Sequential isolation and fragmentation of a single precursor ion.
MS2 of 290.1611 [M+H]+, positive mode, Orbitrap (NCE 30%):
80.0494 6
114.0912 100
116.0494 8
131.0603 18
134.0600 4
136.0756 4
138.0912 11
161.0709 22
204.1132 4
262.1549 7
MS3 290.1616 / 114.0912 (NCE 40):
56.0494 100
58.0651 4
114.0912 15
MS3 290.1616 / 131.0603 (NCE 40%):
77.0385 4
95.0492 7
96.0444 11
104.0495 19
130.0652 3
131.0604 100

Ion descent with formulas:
C14H20N5O2+, minus C8H8N4O gives C6H12NO+
FORMULA	C14H19N5O2
SMILES	CC1COCCN1Cc1cn(-c2ccnc(CO)c2)nn1
